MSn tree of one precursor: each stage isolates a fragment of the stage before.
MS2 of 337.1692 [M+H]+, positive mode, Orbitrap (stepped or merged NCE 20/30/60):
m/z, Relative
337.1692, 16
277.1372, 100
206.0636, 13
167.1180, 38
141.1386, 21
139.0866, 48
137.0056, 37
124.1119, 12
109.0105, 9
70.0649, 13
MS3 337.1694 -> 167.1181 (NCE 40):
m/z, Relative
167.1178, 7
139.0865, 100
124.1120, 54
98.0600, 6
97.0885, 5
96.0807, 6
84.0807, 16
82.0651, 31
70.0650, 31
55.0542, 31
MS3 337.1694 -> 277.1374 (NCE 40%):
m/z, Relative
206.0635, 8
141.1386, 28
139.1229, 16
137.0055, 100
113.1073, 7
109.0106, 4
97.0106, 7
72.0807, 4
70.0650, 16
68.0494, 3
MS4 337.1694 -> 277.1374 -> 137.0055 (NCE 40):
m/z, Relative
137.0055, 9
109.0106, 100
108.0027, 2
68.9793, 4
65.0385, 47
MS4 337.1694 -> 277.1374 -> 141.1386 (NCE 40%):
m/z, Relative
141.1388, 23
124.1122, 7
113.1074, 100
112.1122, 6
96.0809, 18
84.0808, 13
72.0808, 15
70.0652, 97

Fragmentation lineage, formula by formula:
C16H25N4O2S+ -(C7H10N2OS)-> C9H15N2O+
C16H25N4O2S+ -(CH4N2O)-> C15H21N2OS+ -(C8H16N2)-> C7H5OS+
C16H25N4O2S+ -(CH4N2O)-> C15H21N2OS+ -(C7H4OS)-> C8H17N2+
What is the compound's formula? C16H24N4O2S. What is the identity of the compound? (3-{[1,3'-bipyrrolidin]-1'-yl}-3-oxo-1-(thiophen-2-yl)propyl)urea. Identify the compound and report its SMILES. NC(=O)NC(CC(=O)N1CCC(N2CCCC2)C1)c1cccs1.
